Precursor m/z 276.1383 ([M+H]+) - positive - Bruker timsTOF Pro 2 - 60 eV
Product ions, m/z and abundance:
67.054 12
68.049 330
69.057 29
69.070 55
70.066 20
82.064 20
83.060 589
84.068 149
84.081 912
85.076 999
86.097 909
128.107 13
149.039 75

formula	C11H21N3O3S
smiles	CC(=O)N1CCN(S(=O)(=O)N2CCCCC2)CC1
